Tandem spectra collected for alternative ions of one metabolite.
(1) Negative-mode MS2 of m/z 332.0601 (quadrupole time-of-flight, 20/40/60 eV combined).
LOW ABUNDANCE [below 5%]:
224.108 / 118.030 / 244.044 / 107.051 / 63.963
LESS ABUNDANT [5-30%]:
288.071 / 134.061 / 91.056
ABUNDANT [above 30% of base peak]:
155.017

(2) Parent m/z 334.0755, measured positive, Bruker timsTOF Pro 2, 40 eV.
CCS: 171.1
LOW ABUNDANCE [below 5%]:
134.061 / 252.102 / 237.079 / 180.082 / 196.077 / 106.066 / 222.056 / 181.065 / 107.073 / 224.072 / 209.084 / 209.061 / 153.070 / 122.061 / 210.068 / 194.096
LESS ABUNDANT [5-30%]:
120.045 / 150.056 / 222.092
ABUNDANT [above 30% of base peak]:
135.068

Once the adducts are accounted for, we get 333.0674 from 332.0601 as [M-H]-; 333.0682 from 334.0755 as [M+H]+.
Assigned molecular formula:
C16H15NO5S
Assigned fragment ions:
from the [M+H]+ precursor, 135.068 C8H9NO+, 134.061 C8H8NO+, 120.045 C7H6NO+, 106.066 C7H8N+
2D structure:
Cc1ccc(S(=O)(=O)N2CCOc3ccccc32)c(C(=O)O)c1
Compound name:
2-(3,4-dihydro-2H-1,4-benzoxazine-4-sulfonyl)-5-methylbenzoic acid
